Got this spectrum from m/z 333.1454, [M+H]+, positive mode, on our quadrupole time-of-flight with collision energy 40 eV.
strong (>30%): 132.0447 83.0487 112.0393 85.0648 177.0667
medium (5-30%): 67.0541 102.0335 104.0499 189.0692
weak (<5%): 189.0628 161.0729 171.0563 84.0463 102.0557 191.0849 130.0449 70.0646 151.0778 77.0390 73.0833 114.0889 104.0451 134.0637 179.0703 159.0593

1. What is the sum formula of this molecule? C17H20N2O5
2. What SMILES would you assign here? N#Cc1ccc(OCC(=O)N(CCC(=O)O)C2CCOCC2)cc1
